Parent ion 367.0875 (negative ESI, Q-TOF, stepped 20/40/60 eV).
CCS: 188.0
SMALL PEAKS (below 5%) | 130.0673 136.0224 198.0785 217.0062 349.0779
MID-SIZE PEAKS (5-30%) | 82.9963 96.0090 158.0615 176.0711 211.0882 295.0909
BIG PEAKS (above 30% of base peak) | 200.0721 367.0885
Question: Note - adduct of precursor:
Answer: [M-H]-
Question: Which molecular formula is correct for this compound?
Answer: C18H16N4O3S
Question: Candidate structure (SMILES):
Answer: c1c(C(=O)N2Cc3ccccc3CC2C(=O)O)nnn1Cc1cccs1
